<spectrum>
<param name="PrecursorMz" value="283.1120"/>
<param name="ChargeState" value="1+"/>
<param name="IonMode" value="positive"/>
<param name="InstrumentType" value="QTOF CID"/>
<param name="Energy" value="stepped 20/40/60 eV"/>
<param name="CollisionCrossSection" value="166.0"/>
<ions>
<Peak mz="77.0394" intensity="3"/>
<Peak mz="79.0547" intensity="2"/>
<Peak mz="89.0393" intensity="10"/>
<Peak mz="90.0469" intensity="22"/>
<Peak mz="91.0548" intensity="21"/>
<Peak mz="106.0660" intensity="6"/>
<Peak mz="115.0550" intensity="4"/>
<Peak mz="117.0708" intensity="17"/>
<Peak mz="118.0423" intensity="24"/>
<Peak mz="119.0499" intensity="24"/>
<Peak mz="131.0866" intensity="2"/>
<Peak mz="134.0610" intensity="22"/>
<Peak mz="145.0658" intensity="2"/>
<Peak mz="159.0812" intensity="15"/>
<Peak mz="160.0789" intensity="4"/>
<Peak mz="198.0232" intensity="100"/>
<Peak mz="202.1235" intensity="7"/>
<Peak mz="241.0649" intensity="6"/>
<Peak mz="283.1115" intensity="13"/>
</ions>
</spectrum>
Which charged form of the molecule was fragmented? [M+H]+
What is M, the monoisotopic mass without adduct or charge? 282.1038
Which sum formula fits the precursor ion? C13H19N2O3S+
Note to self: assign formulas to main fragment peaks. 198.0232 C8H8NO3S+, 159.0812 C11H11O+, 134.0610 C8H8NO+, 119.0499 C8H7O+, 118.0423 C8H6O+, 91.0548 C7H7+, 90.0469 C7H6+, 89.0393 C7H5+
Annotate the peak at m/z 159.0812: C11H11O+
m/z 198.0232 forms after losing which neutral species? C5H11N
Identify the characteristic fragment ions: 91.0548 = benzyl/tropylium; 77.0394 = phenyl
Formula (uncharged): C13H18N2O3S
What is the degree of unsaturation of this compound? 6
Contained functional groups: amide, sulfonamide, benzene ring
Which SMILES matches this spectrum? C=CCC(C)NC(=O)c1cccc(CS(N)(=O)=O)c1
